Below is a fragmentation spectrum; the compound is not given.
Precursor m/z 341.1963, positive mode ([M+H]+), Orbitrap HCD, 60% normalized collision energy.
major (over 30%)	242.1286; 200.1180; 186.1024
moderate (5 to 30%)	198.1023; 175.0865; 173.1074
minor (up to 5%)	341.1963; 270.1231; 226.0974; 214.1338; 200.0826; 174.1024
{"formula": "C19H24N4O2", "smiles": "Cc1cc(C)c2ccc(N3CCOC(C(=O)N4CCCC4)C3)nc2n1"}
